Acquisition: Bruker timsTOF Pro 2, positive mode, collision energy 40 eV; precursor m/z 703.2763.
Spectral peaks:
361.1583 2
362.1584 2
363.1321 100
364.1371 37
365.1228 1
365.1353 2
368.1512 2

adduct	[2M+Na]+
formula	C19H20N2O4
